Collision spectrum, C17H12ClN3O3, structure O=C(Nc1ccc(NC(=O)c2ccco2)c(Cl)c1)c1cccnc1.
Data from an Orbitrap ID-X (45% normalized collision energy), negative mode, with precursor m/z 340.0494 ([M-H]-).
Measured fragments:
{"mz": [41.9980,143.0607,199.0503,225.0295,245.0350,272.0221,304.0717,340.0482],
 "I": [441,352,481,747,211,916,1000,373],
 "ion": ["CNO-","","C11H7N2O2-","C12H5N2O3-","","C13H7ClN3O2-","C17H10N3O3-","C17H11ClN3O3-"]}
